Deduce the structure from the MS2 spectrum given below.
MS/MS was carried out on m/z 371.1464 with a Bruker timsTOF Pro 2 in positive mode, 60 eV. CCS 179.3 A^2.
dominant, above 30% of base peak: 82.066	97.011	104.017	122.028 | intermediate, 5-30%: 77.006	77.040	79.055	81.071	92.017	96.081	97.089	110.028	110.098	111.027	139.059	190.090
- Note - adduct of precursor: [M+H]+
- What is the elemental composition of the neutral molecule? C17H26N2O3S2
- Suggested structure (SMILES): CC(C)(CNC(=O)N1CCC2(CCC2)S(=O)(=O)CC1)c1cccs1
